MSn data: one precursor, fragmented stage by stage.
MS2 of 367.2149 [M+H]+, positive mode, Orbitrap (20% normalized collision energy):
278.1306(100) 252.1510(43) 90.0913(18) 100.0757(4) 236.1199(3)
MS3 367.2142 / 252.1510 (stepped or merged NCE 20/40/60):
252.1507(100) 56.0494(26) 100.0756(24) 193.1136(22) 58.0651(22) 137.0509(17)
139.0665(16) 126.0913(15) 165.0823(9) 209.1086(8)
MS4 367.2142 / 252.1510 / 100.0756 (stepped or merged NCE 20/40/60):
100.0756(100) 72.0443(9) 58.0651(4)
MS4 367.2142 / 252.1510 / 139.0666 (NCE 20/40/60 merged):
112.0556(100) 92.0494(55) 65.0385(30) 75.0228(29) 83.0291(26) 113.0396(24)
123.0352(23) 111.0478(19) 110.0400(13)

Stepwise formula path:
C18H28FN4O3+, minus C5H9NO2 gives C13H19FN3O+, minus C8H9FN2 gives C5H10NO+
C18H28FN4O3+, minus C5H9NO2 gives C13H19FN3O+, minus C6H11NO gives C7H8FN2+
FORMULA: C18H27FN4O3
SMILES: N1(c2ccc(F)cc2NC(=O)NC(C)(C)CO)CCCN(C(C)=O)CC1
